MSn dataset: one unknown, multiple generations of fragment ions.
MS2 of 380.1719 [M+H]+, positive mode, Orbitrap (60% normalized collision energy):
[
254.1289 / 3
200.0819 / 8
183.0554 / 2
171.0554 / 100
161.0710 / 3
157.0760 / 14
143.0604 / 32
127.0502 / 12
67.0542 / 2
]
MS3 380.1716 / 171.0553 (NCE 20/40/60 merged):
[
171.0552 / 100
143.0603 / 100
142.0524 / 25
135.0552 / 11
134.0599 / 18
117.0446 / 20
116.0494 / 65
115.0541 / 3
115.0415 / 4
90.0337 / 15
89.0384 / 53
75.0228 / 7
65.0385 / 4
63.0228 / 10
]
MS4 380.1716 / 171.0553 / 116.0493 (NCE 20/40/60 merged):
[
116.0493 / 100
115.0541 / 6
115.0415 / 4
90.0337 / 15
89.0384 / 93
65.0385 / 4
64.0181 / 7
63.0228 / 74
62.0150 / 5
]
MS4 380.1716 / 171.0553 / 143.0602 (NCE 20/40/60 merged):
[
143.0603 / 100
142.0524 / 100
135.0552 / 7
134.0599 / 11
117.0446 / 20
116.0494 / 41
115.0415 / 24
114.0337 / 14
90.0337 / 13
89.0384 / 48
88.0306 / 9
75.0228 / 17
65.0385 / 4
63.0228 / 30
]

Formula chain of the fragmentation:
C20H22N5O3+, minus C10H15N3O2 gives C10H7N2O+, minus C2HNO gives C8H6N+
C20H22N5O3+, minus C10H15N3O2 gives C10H7N2O+, minus CO gives C9H7N2+
MolecularFormula: C20H21N5O3. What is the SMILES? COc1cnc(OC2CCN(C(=O)c3cccc(-n4cccn4)c3)CC2)nc1.
